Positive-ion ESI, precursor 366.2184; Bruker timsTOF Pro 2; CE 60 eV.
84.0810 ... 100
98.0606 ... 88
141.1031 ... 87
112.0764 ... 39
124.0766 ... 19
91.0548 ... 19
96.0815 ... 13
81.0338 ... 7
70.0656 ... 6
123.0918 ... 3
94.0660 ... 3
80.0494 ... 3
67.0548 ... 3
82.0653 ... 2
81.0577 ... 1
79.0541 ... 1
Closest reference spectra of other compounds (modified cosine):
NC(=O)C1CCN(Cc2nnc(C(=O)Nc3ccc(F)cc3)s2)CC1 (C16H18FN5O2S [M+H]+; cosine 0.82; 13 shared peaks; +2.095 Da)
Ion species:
[M+H]+
From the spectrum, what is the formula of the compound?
C22H27N3O2
Assign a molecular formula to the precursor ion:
C22H28N3O2+
Which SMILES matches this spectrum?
Cc1cccc(N(Cc2ccccc2)C(=O)CN2CCCC(C(N)=O)C2)c1
